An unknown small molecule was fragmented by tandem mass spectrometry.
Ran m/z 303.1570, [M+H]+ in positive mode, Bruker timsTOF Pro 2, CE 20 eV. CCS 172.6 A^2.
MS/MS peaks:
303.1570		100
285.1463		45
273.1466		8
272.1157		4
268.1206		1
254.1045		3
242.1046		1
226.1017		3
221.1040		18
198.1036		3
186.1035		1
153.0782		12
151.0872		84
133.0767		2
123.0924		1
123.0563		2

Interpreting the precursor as [M+H]+ gives M = 303.1570 - 1.0073, i.e. 302.1497 Da.
Formula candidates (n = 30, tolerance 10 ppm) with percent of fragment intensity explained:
C14H18N6O2 +2.0 ppm, 96%
C14H26N2OS2 +3.5 ppm, 89%
C13H22N2O6 +6.4 ppm, 80%
Formula C14H18N6O2 matches the most product ion signal (+2.0 ppm, 9 rings plus double bonds).
Fragment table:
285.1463 C14H17N6O+, loss of water (H2O)
273.1466 C13H17N6O+, loss of formaldehyde (CH2O)
272.1157 C13H14N5O2+, loss of methylamine (CH5N)
254.1045 C13H12N5O+, loss of CH7NO
221.1040 C10H13N4O2+, loss of C4H6N2
153.0782 C6H9N4O+, loss of C8H10N2O
151.0872 C8H11N2O+, loss of C6H8N4O
The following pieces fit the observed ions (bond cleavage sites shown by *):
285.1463 *CCC(Nc1ccc(C(=O)NC)nn1)C(*)c1ccnn1C
273.1466 *CC(Nc1ccc(C(=O)NC)nn1)C(*)c1ccnn1C
272.1157 *C(=O)c1ccc(NC2CCOC2c2ccnn2C)nn1
221.1040 *C1OCCC1Nc1ccc(C(=O)NC)nn1
The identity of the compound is CNC(=O)c1ccc(NC2CCOC2c2ccnn2C)nn1, formula C14H18N6O2.
